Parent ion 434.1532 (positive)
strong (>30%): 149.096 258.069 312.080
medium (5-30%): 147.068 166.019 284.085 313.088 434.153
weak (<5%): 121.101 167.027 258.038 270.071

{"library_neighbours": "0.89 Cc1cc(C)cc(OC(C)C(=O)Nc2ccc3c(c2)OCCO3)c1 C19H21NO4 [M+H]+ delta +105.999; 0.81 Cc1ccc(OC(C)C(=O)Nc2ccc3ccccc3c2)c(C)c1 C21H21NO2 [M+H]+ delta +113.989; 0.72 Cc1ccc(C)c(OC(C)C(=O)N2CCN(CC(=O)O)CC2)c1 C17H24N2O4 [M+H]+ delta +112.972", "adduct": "[M+H]+", "neutral_mass": "433.1460", "candidate_formulas": "C24H23N3O3S (-0.2 ppm), C14H26F6NO5P (+1.5 ppm), C10H25F5N7O2PS (+2.5 ppm); 99 CHNOPSFCl formulas within 5 ppm", "formula": "C24H23N3O3S", "fragments": "312.080 C16H14N3O2S+; 284.085 C15H14N3OS+; 258.069 C13H12N3OS+; 149.096 C10H13O+; 147.068 C9H9NO+", "smiles": "Cc1ccc(C)c(OC(C)C(=O)Nc2ccc(-c3csc4nc(C)cc(=O)n34)cc2)c1", "instrument": "Orbitrap ID-X", "collision_energy": "30% (normalized)"}
